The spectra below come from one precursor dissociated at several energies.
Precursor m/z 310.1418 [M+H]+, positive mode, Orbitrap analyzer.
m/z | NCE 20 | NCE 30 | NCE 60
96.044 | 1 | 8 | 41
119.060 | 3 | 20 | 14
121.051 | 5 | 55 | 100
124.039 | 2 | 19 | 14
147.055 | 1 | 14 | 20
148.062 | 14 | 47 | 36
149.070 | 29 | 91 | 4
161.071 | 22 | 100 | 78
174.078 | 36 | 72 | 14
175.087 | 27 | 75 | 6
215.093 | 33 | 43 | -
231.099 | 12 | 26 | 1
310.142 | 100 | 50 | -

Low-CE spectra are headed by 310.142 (C15H16N7O+); high-CE spectra are headed by 121.051 (C5H5N4+).
Formula: C15H15N7O
Smiles: CN(C(=O)c1ccccn1)C1CN(c2ccc3nncn3n2)C1
